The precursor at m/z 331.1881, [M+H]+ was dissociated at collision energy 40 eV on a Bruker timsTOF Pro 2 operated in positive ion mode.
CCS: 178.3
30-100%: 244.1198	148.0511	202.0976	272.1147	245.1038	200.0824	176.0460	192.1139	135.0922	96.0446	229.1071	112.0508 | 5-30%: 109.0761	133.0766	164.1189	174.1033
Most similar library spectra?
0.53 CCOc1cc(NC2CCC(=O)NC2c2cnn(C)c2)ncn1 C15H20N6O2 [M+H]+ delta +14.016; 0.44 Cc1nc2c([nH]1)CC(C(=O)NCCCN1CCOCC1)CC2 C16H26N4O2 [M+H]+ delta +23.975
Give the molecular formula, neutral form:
C16H22N6O2
Assign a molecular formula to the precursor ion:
C16H23N6O2+
Identify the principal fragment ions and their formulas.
272.1147 C13H14N5O2+, 244.1198 C12H14N5O+, 148.0511 C7H6N3O+
Please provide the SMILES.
CCOc1cc(NC2CC(=O)N(C)C2c2cnn(C)c2C)ncn1
